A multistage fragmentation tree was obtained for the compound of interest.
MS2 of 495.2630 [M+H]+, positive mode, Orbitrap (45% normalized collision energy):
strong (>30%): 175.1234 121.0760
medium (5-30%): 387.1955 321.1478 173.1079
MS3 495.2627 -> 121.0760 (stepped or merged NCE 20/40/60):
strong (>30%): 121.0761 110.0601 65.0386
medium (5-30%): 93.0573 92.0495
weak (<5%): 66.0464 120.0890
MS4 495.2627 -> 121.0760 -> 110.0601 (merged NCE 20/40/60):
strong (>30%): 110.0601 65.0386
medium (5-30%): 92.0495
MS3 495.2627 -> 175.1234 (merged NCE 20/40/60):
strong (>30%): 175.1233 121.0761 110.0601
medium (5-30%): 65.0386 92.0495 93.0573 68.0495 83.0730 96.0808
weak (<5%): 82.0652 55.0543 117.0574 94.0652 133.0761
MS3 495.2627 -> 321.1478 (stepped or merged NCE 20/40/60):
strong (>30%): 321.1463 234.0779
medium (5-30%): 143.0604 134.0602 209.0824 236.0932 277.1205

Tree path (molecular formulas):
C28H31N8O+ -(C21H22N6O)-> C7H9N2+
C28H31N8O+ -(C17H16N6O)-> C11H15N2+
C28H31N8O+ -(C11H14N2)-> C17H17N6O+
FORMULA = C28H30N8O
SMILES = c1cncc(CN2CCC(n3ncc4c(N5CCOCC5)nc(-c5ccc6[nH]ccc6c5)nc43)CC2)c1
